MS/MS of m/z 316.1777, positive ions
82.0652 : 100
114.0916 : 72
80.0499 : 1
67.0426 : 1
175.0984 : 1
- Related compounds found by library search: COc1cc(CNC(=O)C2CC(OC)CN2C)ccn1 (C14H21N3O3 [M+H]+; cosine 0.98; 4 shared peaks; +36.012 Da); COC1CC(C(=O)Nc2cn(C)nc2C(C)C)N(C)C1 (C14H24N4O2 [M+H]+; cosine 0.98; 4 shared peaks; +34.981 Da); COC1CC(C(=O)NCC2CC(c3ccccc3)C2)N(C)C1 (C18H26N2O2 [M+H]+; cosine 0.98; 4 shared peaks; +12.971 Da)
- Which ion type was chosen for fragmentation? [M+H]+
- Molecular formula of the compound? C16H21N5O2
- Assigned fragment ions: 114.0916 C6H12NO+, 82.0652 C5H8N+
- Which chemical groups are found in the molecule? amide, methoxy, tertiary amine, pyridine, pyrrolidine, pyrazole
- Canonical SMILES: COC1CC(C(=O)Nc2ccn(Cc3ccncc3)n2)N(C)C1
- Instrument: Bruker timsTOF Pro 2
- CE: 40 eV
- Collision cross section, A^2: 169.4
